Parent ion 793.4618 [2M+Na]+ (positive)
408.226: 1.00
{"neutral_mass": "385.2365", "formula": "C22H31N3O3", "precursor_ion": "C44H62N6NaO6+", "fragments": "408.226 C22H31N3NaO3+", "instrument": "Bruker timsTOF Pro 2", "collision_energy": "60 eV", "ccs": "286.3"}
